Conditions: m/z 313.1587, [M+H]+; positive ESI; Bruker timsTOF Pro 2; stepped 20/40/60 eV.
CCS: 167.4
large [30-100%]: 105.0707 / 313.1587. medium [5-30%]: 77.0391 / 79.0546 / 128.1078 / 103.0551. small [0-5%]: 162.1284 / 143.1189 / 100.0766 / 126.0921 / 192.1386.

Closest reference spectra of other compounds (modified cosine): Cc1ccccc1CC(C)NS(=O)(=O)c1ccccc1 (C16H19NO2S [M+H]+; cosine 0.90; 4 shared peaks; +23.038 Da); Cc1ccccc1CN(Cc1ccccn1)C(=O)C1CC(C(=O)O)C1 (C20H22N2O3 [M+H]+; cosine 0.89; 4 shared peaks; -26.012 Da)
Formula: C15H24N2O3S
Top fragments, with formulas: 105.0707 C8H9+, 79.0546 C6H7+, 77.0391 C6H5+
Which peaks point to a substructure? 100.0766 = methylene-morpholinium, 77.0391 = phenyl
What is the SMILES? Cc1cccc(CS(=O)(=O)NC(C)CN2CCOCC2)c1
